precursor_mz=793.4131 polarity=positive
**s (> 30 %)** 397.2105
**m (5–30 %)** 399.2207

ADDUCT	[2M+H]+
NEUTRAL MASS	396.2022
FORMULA	C19H24N8O2
PRECURSOR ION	C38H49N16O4+
FRAGMENTS	397.2105 C19H25N8O2+
INSTRUMENT	Bruker timsTOF Pro 2
COLLISION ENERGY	20 eV
CCS	278.2
